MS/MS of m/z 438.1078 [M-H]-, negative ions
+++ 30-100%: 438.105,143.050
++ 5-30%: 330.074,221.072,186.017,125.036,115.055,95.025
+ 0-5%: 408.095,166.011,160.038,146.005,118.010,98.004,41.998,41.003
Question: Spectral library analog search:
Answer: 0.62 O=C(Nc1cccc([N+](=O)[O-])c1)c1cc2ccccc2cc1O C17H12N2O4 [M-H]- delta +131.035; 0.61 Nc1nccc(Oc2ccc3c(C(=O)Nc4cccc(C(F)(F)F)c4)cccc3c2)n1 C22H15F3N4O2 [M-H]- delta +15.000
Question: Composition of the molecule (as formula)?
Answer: C23H16F3N3O3
Question: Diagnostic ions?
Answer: 41.998 = cyanate
Question: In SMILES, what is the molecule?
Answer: O=C(Nc1cccc(C(F)(F)F)c1)c1cccc2cc(Oc3cc(CO)ncn3)ccc12
Question: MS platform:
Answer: Orbitrap ID-X, MSn scans merged into one pseudo-MS2
Question: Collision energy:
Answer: merged NCE 20/40/45/60
